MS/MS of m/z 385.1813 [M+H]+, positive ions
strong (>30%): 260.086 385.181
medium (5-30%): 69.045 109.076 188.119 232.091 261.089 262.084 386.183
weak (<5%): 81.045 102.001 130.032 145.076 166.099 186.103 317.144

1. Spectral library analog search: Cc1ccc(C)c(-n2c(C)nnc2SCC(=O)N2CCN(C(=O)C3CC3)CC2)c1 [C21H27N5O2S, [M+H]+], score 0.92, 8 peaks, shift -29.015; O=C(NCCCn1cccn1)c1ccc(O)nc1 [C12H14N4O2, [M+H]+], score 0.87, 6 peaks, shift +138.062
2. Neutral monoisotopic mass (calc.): 384.1732
3. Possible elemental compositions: C19H24N6OS (+2.1 ppm), C15H29FN2O6S (+2.6 ppm), C26H24O3 (+3.8 ppm); 87 CHNOPSFCl formulas within 10 ppm
4. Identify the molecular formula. C19H24N6OS
5. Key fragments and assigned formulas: 260.086 C13H14N3OS+, 188.119 C11H14N3+, 69.045 C3H5N2+
6. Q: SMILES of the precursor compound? C(Sc1nnc(C)n1-c1cc(C)ccc1C)C(=O)NCCCn1cccn1
7. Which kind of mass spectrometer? Bruker timsTOF Pro 2
8. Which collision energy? 20/40/60 eV combined
9. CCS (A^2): 192.7
